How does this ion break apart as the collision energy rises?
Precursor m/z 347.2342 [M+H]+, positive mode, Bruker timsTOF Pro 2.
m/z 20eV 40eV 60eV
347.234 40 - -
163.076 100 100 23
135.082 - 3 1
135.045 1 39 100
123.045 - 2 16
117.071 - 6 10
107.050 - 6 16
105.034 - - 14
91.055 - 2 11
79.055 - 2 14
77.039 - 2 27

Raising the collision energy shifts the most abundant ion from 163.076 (C10H11O2+) to 135.045 (C8H7O2+).
What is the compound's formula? C20H30N2O3
Proposed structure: CC(C)C(=O)N1CCC(NCc2cccc3c2OCCCO3)C(C)C1
